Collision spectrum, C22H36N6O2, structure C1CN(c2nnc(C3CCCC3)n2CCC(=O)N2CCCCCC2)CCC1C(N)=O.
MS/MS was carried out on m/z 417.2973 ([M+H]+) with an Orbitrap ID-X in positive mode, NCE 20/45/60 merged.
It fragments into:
55.0540 152 C4H7+
83.0853 93 C6H11+
98.0962 103 C6H12N+
126.0912 187 C7H12NO+
154.1225 999 C9H16NO+
417.2970 356 C22H37N6O2+
